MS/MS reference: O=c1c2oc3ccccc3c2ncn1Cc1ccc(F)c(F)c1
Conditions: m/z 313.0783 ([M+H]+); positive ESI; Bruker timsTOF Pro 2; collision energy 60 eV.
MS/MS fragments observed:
77.020	3
77.039	4	C6H5+
101.020	21
107.029	12	C7H4F+
127.036	100	C7H5F2+
